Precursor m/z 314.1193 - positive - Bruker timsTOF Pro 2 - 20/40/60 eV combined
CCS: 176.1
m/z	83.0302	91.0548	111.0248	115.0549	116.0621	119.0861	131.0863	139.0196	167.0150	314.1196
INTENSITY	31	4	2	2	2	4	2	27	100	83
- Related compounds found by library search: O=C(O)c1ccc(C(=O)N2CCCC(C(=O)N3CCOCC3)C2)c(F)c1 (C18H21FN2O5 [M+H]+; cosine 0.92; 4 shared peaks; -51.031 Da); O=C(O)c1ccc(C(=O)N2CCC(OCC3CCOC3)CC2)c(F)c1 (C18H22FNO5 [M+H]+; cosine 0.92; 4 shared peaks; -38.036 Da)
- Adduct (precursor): [M+H]+
- So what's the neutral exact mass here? 313.1114
- Candidate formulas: C18H16FNO3 (+1.9 ppm), C11H24NO5PS (+2.4 ppm), C14H15N7S (+3.4 ppm), C10H15N7O5 (-4.6 ppm), C13H16F5NO2 (+6.1 ppm); 43 CHNOPSFCl formulas within 10 ppm
- Top-ranked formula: C18H16FNO3
- Assign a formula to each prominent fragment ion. 167.0150 C8H4FO3+, 139.0196 C7H4FO2+
- Structure, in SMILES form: Cc1ccc2c(c1)CN(C(=O)c1cc(F)cc(C(=O)O)c1)CC2
